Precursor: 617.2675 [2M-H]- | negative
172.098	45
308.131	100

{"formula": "C16H20FNO4", "fragments": "172.098 C8H14NO3-", "smiles": "O=C(Cc1ccccc1F)NCC(C(=O)O)C1CCOCC1", "instrument": "Bruker timsTOF Pro 2", "collision_energy": "40 eV", "ccs": "240.6"}
